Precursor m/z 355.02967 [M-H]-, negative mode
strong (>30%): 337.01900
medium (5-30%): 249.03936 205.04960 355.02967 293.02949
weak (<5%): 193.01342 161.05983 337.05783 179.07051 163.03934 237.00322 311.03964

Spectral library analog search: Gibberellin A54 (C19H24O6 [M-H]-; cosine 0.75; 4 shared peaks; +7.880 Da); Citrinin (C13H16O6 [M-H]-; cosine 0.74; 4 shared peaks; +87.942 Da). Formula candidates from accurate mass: C12H13F4N2O2PS (-0.6 ppm), C18H10ClFN2O3 (+1.5 ppm), C10H16F4O5S2 (-1.6 ppm), C11H12N6O4S2 (+2.3 ppm), C14H12O11 (-2.9 ppm); 79 CHNOPSFCl formulas within 5 ppm. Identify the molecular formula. C14H12O11. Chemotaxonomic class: Benzenoids > Benzene and substituted derivatives. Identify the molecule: (2R)-2-[(3S)-3-carboxy-5,6,7-trihydroxy-1-oxo-3,4-dihydro-1H-2-benzopyran-4-yl]butanedioic acid. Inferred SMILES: O=C1OC(C(=O)O)C(C(CC(=O)O)C(=O)O)c2c1cc(O)c(O)c2O. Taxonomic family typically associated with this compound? Phyllanthaceae. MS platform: Orbitrap ID-X. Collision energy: NCE 20%.
